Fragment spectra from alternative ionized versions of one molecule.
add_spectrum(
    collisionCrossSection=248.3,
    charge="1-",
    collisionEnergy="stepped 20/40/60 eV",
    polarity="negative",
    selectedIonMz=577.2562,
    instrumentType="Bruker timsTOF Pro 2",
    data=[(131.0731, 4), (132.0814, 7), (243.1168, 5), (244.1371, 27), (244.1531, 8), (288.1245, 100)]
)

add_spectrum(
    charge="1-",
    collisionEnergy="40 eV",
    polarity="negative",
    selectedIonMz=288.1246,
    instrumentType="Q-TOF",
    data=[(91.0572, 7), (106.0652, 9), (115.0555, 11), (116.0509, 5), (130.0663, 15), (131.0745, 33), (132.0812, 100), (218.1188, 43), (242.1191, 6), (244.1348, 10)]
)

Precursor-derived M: 289.1317 from 577.2562 as [2M-H]-, 289.1319 from 288.1246 as [M-H]-.
Q: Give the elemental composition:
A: C16H19NO4
Q: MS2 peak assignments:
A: from the [M-H]- precursor, 218.1188 C13H16NO2-, 132.0812 C9H10N-, 131.0745 C9H9N-, 130.0663 C9H8N-, 115.0555 C9H7-
Q: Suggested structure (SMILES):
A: c1cc(C2CC2C(=O)O)ccc1NC(=O)C1CCCOC1
Q: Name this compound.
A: rac-(1R,2R)-2-[4-(oxane-3-amido)phenyl]cyclopropane-1-carboxylic acid
